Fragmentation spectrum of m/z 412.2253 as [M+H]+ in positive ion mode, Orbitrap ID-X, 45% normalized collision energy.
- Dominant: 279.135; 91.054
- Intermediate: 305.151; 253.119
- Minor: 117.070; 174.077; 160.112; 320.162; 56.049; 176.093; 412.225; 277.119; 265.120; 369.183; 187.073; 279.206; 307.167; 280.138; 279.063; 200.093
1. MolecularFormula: C24H25N7
2. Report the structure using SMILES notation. c1ccc(CNc2nc(N3CCN(Cc4ccccc4)CC3)nc3nccnc23)cc1
